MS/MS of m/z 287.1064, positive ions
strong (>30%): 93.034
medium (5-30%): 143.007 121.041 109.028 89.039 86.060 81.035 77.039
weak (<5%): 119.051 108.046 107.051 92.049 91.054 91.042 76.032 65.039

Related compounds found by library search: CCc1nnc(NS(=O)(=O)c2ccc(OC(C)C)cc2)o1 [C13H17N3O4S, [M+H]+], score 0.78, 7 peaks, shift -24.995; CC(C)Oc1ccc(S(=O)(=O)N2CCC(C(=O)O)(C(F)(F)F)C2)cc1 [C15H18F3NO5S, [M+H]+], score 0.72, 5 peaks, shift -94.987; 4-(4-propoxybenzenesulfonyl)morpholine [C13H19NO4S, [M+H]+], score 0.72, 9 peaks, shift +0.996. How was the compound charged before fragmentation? [M+H]+. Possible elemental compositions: C12H18N2O4S (+1.4 ppm), C13H14N6S (-3.3 ppm), C11H21Cl2FN2O (-8.3 ppm), C12H19ClN4S (-9.7 ppm), C10H17F3N2O2S (+9.9 ppm); 43 CHNOPSFCl formulas within 10 ppm. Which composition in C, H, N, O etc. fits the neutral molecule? C12H18N2O4S. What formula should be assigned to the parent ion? C12H19N2O4S+. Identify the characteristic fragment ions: 77.039 = phenyl. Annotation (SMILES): NCCOc1ccc(S(=O)(=O)N2CCOCC2)cc1. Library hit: 2-[4-(morpholine-4-sulfonyl)phenoxy]ethan-1-amine. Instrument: Bruker timsTOF Pro 2. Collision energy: 60 eV. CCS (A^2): 193.0.
